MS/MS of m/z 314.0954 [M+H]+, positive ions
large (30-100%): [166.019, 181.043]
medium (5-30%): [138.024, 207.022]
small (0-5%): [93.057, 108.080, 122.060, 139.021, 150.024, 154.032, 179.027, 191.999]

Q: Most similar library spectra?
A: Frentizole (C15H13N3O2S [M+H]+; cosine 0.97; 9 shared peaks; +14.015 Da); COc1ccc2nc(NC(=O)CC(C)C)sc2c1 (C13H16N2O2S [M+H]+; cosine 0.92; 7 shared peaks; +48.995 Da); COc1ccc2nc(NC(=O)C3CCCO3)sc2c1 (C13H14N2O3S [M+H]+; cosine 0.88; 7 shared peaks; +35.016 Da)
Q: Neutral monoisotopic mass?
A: 313.0885
Q: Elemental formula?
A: C16H15N3O2S
Q: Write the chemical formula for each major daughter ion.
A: 207.022 C9H7N2O2S+, 191.999 C8H4N2O2S+, 181.043 C8H9N2OS+, 166.019 C7H6N2OS+, 150.024 C7H6N2S+, 138.024 C6H6N2S+, 108.080 C7H10N+
Q: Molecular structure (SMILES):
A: COc1ccc2nc(NC(=O)Nc3cccc(C)c3)sc2c1
Q: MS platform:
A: Orbitrap ID-X
Q: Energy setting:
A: NCE 60%
